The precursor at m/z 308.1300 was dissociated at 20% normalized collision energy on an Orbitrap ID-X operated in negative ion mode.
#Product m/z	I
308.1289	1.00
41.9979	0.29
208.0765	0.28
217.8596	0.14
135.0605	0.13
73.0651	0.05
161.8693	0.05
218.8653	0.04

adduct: [M-H]-
neutral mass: 309.1376
formula: C16H20FNO4
rdbe: 7
smiles: CC(C)(C)OC(=O)N1CC(C(=O)O)C(c2cccc(F)c2)C1
